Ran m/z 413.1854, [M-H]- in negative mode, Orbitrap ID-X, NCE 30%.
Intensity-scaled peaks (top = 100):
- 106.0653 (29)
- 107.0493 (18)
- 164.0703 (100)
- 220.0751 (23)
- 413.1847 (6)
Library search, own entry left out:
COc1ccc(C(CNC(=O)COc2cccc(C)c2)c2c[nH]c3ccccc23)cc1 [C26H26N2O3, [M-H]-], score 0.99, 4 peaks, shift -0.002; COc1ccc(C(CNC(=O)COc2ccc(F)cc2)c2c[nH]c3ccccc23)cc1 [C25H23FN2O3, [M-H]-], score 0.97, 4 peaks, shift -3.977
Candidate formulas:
C13H31ClN8O3S (-0.4 ppm), C16H27ClF4N6 (+1.2 ppm), C24H25F3N2O (+1.9 ppm), C15H32Cl2N6O3 (+3.3 ppm), C26H26N2O3 (-4.0 ppm); 58 CHNOPSFCl formulas within 5 ppm
Molecular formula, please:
C26H26N2O3
Top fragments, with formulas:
220.0751 C15H10NO-; 164.0703 C9H10NO2-; 106.0653 C7H8N-
Write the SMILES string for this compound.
COc1ccc(C(CNC(=O)COc2ccccc2C)c2c[nH]c3ccccc23)cc1
Compound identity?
N-[2-(1H-indol-3-yl)-2-(4-methoxyphenyl)ethyl]-2-(2-methylphenoxy)acetamide
